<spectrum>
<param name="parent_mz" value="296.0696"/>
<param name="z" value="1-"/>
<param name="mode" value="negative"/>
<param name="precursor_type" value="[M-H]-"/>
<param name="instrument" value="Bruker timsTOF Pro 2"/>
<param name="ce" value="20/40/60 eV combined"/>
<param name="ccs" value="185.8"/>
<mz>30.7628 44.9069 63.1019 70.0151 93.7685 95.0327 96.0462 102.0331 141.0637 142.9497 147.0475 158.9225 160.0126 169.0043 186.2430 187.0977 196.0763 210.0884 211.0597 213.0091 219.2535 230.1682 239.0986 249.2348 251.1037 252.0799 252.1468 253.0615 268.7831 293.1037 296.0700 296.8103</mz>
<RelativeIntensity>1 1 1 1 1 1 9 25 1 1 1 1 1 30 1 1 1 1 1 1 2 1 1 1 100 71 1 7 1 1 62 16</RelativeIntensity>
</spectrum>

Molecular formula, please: C14H16ClNO4
Give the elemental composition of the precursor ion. C14H15ClNO4-
Which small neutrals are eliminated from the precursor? CO2 (carbon dioxide) to 252.0799
Count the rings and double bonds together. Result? 7
Enter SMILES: Cc1cccc(C(=O)N2CCOCC2CC(=O)O)c1Cl
